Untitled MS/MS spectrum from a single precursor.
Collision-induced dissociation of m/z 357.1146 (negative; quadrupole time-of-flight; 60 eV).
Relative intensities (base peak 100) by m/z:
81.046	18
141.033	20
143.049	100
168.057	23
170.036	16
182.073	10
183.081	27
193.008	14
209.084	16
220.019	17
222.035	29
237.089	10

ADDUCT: [M-H]-
FORMULA: C16H18N6O2S
SMILES: c1nc(NCc2nnc(C)n2C2CC2)c2cc(S(C)(=O)=O)ccc2n1
